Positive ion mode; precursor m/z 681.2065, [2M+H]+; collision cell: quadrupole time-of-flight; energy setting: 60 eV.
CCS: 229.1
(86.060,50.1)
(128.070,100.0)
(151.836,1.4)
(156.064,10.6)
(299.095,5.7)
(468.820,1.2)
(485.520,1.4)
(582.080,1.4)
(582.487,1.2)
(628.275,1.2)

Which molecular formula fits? C16H18ClFN2O3
Annotate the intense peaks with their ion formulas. 299.095 C14H17ClFN2O2+, 156.064 C7H10NO3+, 128.070 C6H10NO2+, 86.060 C4H8NO+
Structure, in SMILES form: CC(=O)N1CC(O)CC1C(=O)N1CCc2c(Cl)cc(F)cc2C1
